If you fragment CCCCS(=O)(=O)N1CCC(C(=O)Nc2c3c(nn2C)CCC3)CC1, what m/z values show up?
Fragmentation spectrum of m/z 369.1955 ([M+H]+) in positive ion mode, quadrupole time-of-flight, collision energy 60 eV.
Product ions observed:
80.051:7|82.066:11|83.061:3|84.082:22|93.045:3|94.066:13|97.064:2|97.077:8|107.061:5|109.077:7|110.072:27|111.092:7|121.077:20|123.080:2|136.051:3|136.088:5|138.103:100|139.087:5|164.082:10|192.114:31
Collision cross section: 187.5
